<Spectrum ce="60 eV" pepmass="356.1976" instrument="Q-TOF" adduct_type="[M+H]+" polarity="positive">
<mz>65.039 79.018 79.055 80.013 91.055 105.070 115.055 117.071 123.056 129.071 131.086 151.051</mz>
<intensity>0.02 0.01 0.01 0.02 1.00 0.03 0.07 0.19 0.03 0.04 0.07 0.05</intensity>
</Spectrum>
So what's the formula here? C20H25N3O3
What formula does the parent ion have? C20H26N3O3+
Any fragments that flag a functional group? 91.055 = benzyl/tropylium
Which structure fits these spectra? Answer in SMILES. COCCn1nc(C(=O)N2CCC(Cc3ccccc3)CC2)ccc1=O
